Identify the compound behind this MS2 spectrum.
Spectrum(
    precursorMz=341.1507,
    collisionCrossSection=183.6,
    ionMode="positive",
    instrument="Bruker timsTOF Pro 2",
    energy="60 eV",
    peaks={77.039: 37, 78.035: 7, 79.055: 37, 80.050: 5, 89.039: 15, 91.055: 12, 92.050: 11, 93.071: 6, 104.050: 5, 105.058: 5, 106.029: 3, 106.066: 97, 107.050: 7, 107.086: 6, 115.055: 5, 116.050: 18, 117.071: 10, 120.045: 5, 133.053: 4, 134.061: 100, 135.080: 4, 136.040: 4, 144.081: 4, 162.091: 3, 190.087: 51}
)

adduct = [M+H]+
formula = C19H20N2O4
smiles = NC(=O)c1cccc(COC(=O)c2cc3c([nH]c2=O)CCCCC3)c1
